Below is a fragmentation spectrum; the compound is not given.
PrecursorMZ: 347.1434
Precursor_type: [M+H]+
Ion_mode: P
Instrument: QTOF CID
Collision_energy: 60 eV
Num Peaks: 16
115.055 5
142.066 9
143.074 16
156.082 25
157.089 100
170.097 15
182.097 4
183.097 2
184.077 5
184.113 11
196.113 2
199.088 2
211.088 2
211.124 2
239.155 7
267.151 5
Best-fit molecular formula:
C18H22N2O3S
Please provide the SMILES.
Cc1ccc2cc(C(=O)N3CCCCC3CS(C)(=O)=O)ccc2n1
